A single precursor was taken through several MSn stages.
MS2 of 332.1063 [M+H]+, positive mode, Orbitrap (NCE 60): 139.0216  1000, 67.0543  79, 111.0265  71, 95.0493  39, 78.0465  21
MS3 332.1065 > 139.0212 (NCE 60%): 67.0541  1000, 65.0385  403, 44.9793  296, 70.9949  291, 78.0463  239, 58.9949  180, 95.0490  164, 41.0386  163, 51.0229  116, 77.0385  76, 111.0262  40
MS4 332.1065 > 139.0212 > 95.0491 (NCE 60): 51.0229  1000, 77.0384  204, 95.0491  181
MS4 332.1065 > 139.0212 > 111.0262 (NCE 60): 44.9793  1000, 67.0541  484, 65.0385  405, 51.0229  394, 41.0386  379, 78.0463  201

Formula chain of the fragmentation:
C16H18N3O3S+ -(C9H11N3O2)-> C7H7OS+ -(CS)-> C6H7O+
C16H18N3O3S+ -(C9H11N3O2)-> C7H7OS+ -(CO)-> C6H7S+
1. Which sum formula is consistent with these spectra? C16H17N3O3S
2. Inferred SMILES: Cc1cc(C)c(C(=O)N2CC3CC2C3c2ocnc2C(N)=O)s1
